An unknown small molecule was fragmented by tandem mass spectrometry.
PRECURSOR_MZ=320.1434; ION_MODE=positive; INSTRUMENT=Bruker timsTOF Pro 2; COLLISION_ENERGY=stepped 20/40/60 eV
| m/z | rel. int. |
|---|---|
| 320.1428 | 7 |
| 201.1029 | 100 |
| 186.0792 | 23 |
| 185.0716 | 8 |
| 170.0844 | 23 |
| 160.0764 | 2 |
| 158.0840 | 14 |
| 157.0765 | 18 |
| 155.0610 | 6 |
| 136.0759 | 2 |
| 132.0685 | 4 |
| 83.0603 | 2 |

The [M+H]+ assignment implies a neutral mass of 320.1434 - 1.0073 = 319.1361 Da.
Mass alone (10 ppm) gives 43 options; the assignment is C16H21N3O2S, error +2.1 ppm, RDBE 8.
Fragment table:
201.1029 C12H13N2O+, loss of C4H9NOS
186.0792 C11H10N2O+, loss of C5H12NOS
170.0844 C11H10N2+, loss of C5H12NO2S
158.0840 C10H10N2+, loss of C6H12NO2S
157.0765 C10H9N2+, loss of C6H13NO2S
These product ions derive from COc1ccc(C(NC(=O)CCSC)c2nccn2C)cc1, molecular formula C16H21N3O2S.
